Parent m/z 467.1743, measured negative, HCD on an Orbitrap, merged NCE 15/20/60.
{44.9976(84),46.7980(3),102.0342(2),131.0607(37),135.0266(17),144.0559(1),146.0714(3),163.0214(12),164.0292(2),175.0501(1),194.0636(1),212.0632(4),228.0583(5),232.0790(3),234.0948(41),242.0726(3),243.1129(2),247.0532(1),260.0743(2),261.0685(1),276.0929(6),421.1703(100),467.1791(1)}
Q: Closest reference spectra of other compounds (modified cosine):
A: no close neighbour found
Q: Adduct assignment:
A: [M+HCOO]-
Q: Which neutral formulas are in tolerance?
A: C16H23FN10OS (0.0 ppm), C23H26N4O2S (-3.7 ppm), C23H32ClO3P (-3.9 ppm); 82 CHNOPSFCl formulas within 5 ppm
Q: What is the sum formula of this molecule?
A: C23H26N4O2S
Q: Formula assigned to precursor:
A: C24H27N4O4S-
Q: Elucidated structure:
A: Cn1c(CNC(=O)C2CCc3sc(C(=O)N4CCCC4)cc3C2)nc2ccccc21
